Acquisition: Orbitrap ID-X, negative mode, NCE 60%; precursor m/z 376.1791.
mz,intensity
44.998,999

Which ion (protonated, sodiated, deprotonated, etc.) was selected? [M+HCOO]-
Elemental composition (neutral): C17H22FN5O
Output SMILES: Cc1nccc(CNC(=O)NC(C)c2cc(F)ccc2N(C)C)n1
